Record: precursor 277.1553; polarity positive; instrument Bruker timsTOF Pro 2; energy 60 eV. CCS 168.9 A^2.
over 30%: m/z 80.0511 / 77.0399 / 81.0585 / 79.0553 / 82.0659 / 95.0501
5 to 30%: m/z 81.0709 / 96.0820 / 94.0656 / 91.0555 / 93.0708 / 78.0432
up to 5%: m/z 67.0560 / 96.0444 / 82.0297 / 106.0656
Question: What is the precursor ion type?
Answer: [M+H]+
Question: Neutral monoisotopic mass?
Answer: 276.1474
Question: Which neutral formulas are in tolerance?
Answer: C15H20N2O3 (+2.3 ppm), C13H22F2N2S (+3.1 ppm), C13H25O4P (-3.7 ppm), C14H25ClO3 (-4.3 ppm), C12H24N2O3S (-9.9 ppm); 14 CHNOPSFCl formulas within 10 ppm
Question: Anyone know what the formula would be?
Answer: C15H20N2O3
Question: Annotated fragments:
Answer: 81.0585 C5H7N+, 80.0511 C5H6N+, 77.0399 C6H5+
Question: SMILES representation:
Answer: CC(C)(C)c1cc(CN2C(=O)CC3(CCC3)C2=O)no1
Question: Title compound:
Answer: 6-[(5-tert-butyl-1,2-oxazol-3-yl)methyl]-6-azaspiro[3.4]octane-5,7-dione
